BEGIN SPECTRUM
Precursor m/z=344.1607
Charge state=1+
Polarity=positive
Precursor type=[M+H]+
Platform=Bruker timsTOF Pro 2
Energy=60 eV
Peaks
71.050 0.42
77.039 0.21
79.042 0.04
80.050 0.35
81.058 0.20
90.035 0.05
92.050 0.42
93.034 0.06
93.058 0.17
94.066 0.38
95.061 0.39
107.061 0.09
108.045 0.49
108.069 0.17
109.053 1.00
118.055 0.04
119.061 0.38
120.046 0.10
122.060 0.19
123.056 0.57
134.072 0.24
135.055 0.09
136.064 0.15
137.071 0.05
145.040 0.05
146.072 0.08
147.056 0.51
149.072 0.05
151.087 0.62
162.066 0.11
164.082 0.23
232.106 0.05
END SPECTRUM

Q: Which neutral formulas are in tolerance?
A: C18H21N3O4 (+0.6 ppm), C11H21N9O2S (-1.4 ppm), C11H26FN5O2S2 (+6.5 ppm), C14H25N5OS2 (+9.8 ppm); 52 CHNOPSFCl formulas within 10 ppm
Q: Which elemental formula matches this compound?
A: C18H21N3O4
Q: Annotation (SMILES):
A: O=C(CC1CCCO1)Nc1ccc(OCc2noc(C3CC3)n2)cc1
